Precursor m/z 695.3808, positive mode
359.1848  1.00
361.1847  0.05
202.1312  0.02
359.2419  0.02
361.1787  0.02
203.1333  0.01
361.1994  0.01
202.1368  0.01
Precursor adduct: [2M+Na]+
What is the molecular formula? C20H24N4O
RDB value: 11
Give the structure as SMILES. Cn1ccnc1CC1CCCN(C(=O)Cc2c[nH]c3ccccc23)C1
Which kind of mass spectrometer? Bruker timsTOF Pro 2
Collision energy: 60 eV
CCS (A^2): 252.0
